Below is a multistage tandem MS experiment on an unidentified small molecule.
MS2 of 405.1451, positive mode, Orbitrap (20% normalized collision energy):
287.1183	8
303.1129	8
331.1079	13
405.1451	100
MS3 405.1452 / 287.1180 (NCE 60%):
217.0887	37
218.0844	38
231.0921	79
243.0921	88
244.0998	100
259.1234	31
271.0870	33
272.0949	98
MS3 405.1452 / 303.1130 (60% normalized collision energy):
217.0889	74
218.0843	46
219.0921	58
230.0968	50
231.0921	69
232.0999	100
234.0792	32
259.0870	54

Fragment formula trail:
C23H21N2O5+, minus C4H6O4 gives C19H15N2O+
C23H21N2O5+, minus C4H6O3 gives C19H15N2O2+
Q: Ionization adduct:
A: [M+H]+
Q: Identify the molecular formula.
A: C23H20N2O5
Q: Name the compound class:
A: Camptothecins
Q: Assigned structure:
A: CCC(=O)OC1(CC)C(=O)OCc2c1cc1n(c2=O)Cc2cc3ccccc3nc2-1
Q: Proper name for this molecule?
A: Camptothecin-20-O-propionate
